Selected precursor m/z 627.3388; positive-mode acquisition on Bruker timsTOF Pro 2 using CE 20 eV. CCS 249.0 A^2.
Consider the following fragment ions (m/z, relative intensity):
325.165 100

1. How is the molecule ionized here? [2M+Na]+
2. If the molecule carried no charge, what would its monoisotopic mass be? 302.1743
3. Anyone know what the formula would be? C16H22N4O2
